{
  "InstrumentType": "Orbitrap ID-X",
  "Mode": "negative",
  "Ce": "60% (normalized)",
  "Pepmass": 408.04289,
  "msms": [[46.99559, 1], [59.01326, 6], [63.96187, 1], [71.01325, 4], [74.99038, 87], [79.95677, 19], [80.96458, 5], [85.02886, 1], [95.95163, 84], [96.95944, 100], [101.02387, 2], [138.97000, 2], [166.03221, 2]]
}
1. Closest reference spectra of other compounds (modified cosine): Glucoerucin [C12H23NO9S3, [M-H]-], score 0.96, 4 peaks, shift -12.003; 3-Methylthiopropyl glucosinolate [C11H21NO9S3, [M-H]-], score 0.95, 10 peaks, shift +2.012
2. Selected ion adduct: [M-H]-
3. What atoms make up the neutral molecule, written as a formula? C14H19NO9S2
4. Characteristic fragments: 96.95944 = hydrogen sulfate, 79.95677 = SO3 radical anion
5. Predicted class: Organooxygen compounds
6. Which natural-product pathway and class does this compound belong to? Amino acids and Peptides / Amino acid glycosides
7. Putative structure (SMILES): O=S(=O)(O)ON=C(Cc1ccccc1)SC1OC(CO)C(O)C(O)C1O
8. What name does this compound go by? Glucotropaeolin
9. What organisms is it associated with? Lepidium sativum, Lepidium meyenii, among others
